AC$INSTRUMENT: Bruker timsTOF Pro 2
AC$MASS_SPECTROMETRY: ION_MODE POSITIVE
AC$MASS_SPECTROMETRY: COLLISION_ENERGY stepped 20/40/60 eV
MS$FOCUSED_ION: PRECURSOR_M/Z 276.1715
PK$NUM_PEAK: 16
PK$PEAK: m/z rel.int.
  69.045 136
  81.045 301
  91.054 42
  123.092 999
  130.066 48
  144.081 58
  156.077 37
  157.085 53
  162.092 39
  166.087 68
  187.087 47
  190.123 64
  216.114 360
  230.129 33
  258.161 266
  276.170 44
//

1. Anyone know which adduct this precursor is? [M+H]+
2. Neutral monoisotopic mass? 275.1634
3. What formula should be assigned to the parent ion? C15H22N3O2+
4. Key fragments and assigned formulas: 258.161 C15H20N3O+; 123.092 C7H11N2+; 81.045 C4H5N2+
5. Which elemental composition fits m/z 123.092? C7H11N2+
6. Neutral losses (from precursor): H2O (water) to 258.161
7. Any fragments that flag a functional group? 91.054 = benzyl/tropylium
8. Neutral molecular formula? C15H21N3O2
9. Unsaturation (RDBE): 7
10. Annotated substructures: alcohol, aniline nitrogen, benzene ring, pyrazole
11. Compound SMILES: CC(CCn1cccn1)Nc1cc(CO)cc(CO)c1
